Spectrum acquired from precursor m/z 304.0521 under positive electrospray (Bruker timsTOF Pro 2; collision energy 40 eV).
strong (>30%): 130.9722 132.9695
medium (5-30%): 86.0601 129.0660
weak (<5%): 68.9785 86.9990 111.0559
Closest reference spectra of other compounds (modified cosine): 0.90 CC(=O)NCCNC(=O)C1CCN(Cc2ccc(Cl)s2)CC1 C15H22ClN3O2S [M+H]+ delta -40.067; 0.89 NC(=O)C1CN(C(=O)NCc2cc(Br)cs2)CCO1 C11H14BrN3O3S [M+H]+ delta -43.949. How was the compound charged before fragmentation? [M+H]+. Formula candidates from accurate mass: C11H14ClN3O3S (+1.3 ppm), C12H6F5N3O (+5.7 ppm), C9H11ClFN7S (-6.9 ppm); 60 CHNOPSFCl formulas within 10 ppm. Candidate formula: C11H14ClN3O3S. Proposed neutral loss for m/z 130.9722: C6H11N3O3. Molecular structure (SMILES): C(NC(=O)N1CCOC(C(N)=O)C1)c1ccc(Cl)s1.
